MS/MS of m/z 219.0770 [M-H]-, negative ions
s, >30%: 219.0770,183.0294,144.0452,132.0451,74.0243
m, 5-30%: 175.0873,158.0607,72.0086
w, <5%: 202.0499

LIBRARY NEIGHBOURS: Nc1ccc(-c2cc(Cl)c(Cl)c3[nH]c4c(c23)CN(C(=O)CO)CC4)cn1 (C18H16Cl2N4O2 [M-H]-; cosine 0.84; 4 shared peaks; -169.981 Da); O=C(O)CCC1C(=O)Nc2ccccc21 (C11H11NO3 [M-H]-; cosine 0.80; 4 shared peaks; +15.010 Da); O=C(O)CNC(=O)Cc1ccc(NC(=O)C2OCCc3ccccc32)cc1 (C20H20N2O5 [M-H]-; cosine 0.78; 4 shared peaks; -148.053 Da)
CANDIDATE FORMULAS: C9H14F2N2S (-1.4 ppm), C11H12N2O3 (-2.3 ppm), C6H12F4N2O2 (+3.6 ppm); 4 CHNOPSFCl formulas within 5 ppm
FORMULA: C11H12N2O3
FRAGMENTS: 144.0452 C9H6NO-; 132.0451 C8H6NO-; 74.0243 C2H4NO2-
RDBE: 7
CLASS: Organoheterocyclic compounds > Indoles and derivatives > Tryptamines and derivatives
NP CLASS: Amino acids and Peptides > Small peptides > Aminoacids
SMILES: NC(Cc1c[nH]c2ccc(O)cc12)C(=O)O
NAME: 5-hydroxy-L-tryptophan
REPORTED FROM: Homo sapiens
INSTRUMENT: Orbitrap ID-X
COLLISION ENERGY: NCE 20%
